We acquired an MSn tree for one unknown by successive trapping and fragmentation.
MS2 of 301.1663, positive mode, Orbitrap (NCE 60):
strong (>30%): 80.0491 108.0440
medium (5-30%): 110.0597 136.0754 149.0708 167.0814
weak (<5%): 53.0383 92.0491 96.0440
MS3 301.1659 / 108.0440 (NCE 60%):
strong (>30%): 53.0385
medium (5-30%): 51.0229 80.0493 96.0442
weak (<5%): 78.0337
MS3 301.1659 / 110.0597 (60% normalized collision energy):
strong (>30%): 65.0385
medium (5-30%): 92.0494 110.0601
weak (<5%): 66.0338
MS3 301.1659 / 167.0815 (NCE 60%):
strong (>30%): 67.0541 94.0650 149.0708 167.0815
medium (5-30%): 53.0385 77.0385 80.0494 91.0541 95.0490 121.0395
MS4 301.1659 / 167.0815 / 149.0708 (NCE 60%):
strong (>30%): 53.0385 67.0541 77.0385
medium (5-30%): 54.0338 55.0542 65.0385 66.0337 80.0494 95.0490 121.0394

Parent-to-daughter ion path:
C16H21N4O2+, minus C10H15N3O gives C6H6NO+
C16H21N4O2+, minus C10H13N3O gives C6H8NO+
C16H21N4O2+, minus C8H10N2 gives C8H11N2O2+, minus H2O gives C8H9N2O+
{"adduct": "[M+H]+", "formula": "C16H20N4O2", "smiles": "c1cnc(OCC)c(CNC(=O)c2n[nH]c3c2CCCC3)c1", "name": "N-[(2-ETHOXYPYRIDIN-3-YL)METHYL]-4,5,6,7-TETRAHYDRO-1H-INDAZOLE-3-CARBOXAMIDE"}
